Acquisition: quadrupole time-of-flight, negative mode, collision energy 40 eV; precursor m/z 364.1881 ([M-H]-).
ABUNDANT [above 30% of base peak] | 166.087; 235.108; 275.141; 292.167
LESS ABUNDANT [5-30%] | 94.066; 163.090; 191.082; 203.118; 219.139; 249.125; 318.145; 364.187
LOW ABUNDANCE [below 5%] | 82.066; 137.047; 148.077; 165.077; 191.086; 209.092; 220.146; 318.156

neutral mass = 365.1951
precursor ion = C18H26N3O5-
fragments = 318.145 C16H20N3O4-, 292.167 C15H22N3O3-, 275.141 C15H19N2O3-, 249.125 C13H17N2O3-, 235.108 C12H15N2O3-, 191.082 C10H11N2O2-, 166.087 C9H12NO2-, 94.066 C6H8N-
neutral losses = C2H6O (ethanol) to 318.145
formula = C18H27N3O5
rdbe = 7
groups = ester, amide, carbamate
name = ethyl 4-[4-(ethoxycarbonyl)-3,5-dimethyl-1H-pyrrole-2-carbonyl]-1,4-diazepane-1-carboxylate
smiles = CCOC(=O)c1c(C)[nH]c(C(=O)N2CCCN(C(=O)OCC)CC2)c1C
